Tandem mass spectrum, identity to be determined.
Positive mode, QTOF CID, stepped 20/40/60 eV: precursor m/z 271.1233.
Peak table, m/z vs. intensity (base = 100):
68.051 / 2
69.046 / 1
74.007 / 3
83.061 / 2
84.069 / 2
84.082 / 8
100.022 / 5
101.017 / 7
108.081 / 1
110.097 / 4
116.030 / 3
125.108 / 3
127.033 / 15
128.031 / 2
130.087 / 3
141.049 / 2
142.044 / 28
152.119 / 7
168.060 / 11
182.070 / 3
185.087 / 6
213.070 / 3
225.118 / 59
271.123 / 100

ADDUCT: [M+H]+
NEUTRAL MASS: 270.1150
PRECURSOR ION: C11H19N4O2S+
FRAGMENTS: 225.118 C10H17N4S+, 185.087 C7H13N4S+, 168.060 C7H10N3S+, 142.044 C5H8N3S+, 127.033 C5H7N2S+, 110.097 C7H12N+, 101.017 C3H5N2S+, 84.082 C5H10N+
NEUTRAL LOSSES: CH2O2 (formic acid (or H2O + CO)) to 225.118
FORMULA: C11H18N4O2S
RDBE: 5
GROUPS: carboxylic acid, tertiary amine, piperazine
SMILES: s1nc(C)nc1N1CCN(C(CC)C(=O)O)CC1
